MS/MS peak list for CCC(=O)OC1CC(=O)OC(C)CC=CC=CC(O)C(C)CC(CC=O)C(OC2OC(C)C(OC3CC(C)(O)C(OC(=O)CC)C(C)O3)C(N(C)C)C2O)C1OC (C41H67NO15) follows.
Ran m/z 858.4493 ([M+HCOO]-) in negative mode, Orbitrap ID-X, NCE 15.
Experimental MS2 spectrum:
{"ions": [[73.029,100.0,"C3H5O2-"],[101.060,21.7,"C5H9O2-"],[129.055,58.2,"C6H9O3-"],[172.097,17.7,"C8H14NO3-"],[173.081,45.7,"C8H13O4-"],[217.107,21.2,"C10H17O5-"]]}
